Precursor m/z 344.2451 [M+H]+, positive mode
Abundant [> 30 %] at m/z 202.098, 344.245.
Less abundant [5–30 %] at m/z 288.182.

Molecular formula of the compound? C19H29N5O
Translate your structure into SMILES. CC(C)(C)N1CCN(C(=O)c2cc3cnn(C(C)C)c3nc2C)CC1
Instrument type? Bruker timsTOF Pro 2
CE: 20 eV
CCS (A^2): 196.7
